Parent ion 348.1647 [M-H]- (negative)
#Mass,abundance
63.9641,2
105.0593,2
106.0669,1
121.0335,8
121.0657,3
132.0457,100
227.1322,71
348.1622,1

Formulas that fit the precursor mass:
C19H27NO3S (+2.3 ppm), C17H29F2NS2 (+2.9 ppm), C9H22F3N7O4 (+9.9 ppm); 38 CHNOPSFCl formulas within 10 ppm
What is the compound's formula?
C19H27NO3S
Write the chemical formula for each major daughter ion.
227.1322 C15H17NO-, 132.0457 C8H6NO-, 121.0335 C4H9O2S-
Proposed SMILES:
CC(C)(C)S(=O)(=O)Cc1cccc(NC(=O)CC2=CCCCC2)c1
Which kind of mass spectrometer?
Bruker timsTOF Pro 2
Collision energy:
40 eV
CCS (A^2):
190.2
